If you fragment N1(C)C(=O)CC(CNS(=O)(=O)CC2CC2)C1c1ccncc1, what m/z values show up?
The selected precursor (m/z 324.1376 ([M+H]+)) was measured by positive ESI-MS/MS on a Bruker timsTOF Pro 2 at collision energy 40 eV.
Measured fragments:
[80.0496, 19%] = C5H6N+
[98.0604, 7%] = C5H8NO+
[110.0601, 6%] = C6H8NO+
[122.0835, 2%] = C7H10N2+
[130.0659, 9%] = C9H8N+
[132.0810, 3%] = C9H10N+
[144.0450, 10%] = C9H6NO+
[146.0609, 6%] = C9H8NO+
[147.0921, 12%] = C9H11N2+
[158.0608, 4%] = C10H8NO+
[161.0722, 2%] = C9H9N2O+
[161.1066, 6%] = C10H13N2+
[175.0872, 100%] = C10H11N2O+
[177.1008, 7%] = C10H13N2O+
[189.1028, 17%] = C11H13N2O+
[206.1290, 7%] = C11H16N3O+
[215.0816, 11%]
[252.0814, 4%] = C11H14N3O2S+
Collision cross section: 178.1
